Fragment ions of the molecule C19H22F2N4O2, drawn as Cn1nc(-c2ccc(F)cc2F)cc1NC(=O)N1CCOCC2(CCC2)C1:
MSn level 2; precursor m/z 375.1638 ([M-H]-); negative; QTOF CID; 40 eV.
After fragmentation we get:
```text
375.164 <7.6%> <C19H21F2N4O2->
234.048 <17.7%> <C11H6F2N3O->
208.069 <21.5%> <C10H8F2N3->
193.045 <6.5%>
140.109 <7.1%> <C8H14NO->
112.077 <3.2%> <C6H10NO->
110.098 <100.0%> <C7H12N->
83.051 <44.1%> <C5H7O->
```
Collision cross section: 194.1
